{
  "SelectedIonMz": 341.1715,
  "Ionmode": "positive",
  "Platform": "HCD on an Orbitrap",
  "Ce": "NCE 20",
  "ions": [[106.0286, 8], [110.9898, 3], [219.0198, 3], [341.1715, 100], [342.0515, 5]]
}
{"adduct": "[M+H]+", "neutral_mass": "340.1648", "formula": "C17H20N6O2", "groups": "piperidine; imidazole; pyrazole; pyrimidine", "smiles": "n1(-c2cc(N3CCC4(CC3)OCCO4)nc3ccnn23)ccnc1C"}
